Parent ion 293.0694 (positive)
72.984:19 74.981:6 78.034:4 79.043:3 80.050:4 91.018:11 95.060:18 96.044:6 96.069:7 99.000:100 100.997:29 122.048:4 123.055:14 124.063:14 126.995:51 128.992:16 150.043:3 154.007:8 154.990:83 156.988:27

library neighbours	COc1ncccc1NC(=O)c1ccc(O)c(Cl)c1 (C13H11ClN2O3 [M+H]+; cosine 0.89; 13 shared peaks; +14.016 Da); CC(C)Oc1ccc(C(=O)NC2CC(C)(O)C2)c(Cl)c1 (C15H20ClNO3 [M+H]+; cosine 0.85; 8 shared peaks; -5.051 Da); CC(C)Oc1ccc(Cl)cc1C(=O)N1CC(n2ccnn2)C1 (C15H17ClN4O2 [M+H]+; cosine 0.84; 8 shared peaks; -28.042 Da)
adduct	[M+H]+
candidate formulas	C7H12F4N4O2S (+1.4 ppm), C14H13ClN2O3 (+2.2 ppm), C11H20Cl2F2S (-3.3 ppm); 61 CHNOPSFCl formulas within 10 ppm
formula	C14H13ClN2O3
smiles	COc1ccc(NC(=O)c2ccc(O)c(Cl)c2)c(C)n1
instrument	Bruker timsTOF Pro 2
collision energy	60 eV
ccs	168.6
